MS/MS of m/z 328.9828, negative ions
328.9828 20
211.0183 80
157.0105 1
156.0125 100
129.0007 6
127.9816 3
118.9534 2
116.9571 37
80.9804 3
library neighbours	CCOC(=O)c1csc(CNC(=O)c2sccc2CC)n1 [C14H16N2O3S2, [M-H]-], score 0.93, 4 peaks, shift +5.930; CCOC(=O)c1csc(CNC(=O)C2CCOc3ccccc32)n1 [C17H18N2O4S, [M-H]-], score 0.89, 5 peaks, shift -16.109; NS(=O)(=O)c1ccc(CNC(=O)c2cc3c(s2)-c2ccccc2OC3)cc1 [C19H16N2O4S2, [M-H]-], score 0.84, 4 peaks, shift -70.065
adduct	[M-H]-
formula	C12H11ClN2O3S2
fragments	211.0183 C8H7N2O3S-; 156.0125 C6H6NO2S-; 116.9571 C4H2ClS-; 80.9804 C4HS-
smiles	CCOC(=O)c1csc(CNC(=O)c2ccc(Cl)s2)n1
instrument	Bruker timsTOF Pro 2
collision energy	20 eV
ccs	177.9
